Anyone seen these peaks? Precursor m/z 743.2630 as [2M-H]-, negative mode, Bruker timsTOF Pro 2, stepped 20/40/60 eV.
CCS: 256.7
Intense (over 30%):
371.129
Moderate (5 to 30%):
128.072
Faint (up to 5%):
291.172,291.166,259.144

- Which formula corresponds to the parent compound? C16H24N2O6S
- Fragmentation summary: 128.072 C6H10NO2-
- Functional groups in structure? carboxylic acid, methoxy, sulfonamide, benzene ring, piperidine
- Structure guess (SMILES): COCC(NS(=O)(=O)N1CCC(C(=O)O)CC1)c1cccc(OC)c1
